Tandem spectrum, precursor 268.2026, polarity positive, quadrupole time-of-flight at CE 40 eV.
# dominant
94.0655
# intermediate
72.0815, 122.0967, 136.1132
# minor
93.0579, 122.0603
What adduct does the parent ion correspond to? [M+H]+. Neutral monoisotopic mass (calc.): 267.1947. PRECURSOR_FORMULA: C14H26N3O2+. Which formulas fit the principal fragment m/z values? 136.1132 C9H14N+; 122.0967 C8H12N+; 122.0603 C7H8NO+; 94.0655 C6H8N+; 72.0815 C4H10N+. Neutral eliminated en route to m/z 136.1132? C5H12N2O2. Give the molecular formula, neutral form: C14H25N3O2. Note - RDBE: 4. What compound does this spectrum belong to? 3-(2-hydroxy-2-methylpropyl)-1-[4-(1-methyl-1H-pyrrol-2-yl)butan-2-yl]urea. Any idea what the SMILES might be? CC(CCc1cccn1C)NC(=O)NCC(C)(C)O.
